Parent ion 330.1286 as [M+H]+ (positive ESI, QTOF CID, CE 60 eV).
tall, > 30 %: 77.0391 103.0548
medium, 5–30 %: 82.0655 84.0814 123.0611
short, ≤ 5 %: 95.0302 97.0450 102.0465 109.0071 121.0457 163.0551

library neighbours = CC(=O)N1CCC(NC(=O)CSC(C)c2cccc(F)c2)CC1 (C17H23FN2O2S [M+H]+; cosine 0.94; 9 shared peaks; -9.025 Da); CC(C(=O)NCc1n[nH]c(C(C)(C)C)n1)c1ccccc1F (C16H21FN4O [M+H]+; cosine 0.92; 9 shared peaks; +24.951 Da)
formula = C14H20FN3O3S
fragments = 123.0611 C8H8F+; 103.0548 C8H7+; 77.0391 C6H5+
name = N-[1-(3-fluorophenyl)ethyl]-1-sulfamoylpiperidine-4-carboxamide
smiles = CC(NC(=O)C1CCN(S(N)(=O)=O)CC1)c1cccc(F)c1
